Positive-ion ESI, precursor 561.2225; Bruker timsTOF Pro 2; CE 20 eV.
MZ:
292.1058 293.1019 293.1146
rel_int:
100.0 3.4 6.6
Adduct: [2M+Na]+
Formula: C15H15N3O2
